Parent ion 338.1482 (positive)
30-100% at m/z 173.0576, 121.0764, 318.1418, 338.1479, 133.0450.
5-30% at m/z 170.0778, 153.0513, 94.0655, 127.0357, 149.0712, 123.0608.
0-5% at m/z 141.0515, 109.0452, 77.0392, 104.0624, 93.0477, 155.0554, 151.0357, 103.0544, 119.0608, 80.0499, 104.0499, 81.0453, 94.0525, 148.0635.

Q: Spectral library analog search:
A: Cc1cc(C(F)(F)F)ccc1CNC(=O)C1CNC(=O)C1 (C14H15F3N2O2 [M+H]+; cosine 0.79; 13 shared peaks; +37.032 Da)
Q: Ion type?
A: [M+H]+
Q: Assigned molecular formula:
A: C17H18F3N3O
Q: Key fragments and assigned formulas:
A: 318.1418 C17H18F2N3O+, 173.0576 C9H8F3+, 170.0778 C9H10F2N+, 153.0513 C9H7F2+, 133.0450 C9H6F+, 127.0357 C7H5F2+, 121.0764 C7H9N2+, 94.0655 C6H8N+
Q: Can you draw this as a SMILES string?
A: Cc1cc(C(F)(F)F)ccc1CNC(=O)C1CCCc2[nH]ncc21
Q: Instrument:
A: Bruker timsTOF Pro 2
Q: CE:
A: stepped 20/40/60 eV
Q: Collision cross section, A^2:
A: 185.4
